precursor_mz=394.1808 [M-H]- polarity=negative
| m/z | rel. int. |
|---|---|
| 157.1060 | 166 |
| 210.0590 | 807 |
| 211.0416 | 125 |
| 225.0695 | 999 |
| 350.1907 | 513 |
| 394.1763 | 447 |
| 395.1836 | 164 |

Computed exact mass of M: 395.1879. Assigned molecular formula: C19H29N3O4S. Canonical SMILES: CCN(CC(=O)O)C1CCN(S(=O)(=O)c2ccc3c(c2)N(C)CCC3)CC1. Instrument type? Bruker timsTOF Pro 2. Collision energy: 40 eV. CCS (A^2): 209.3.
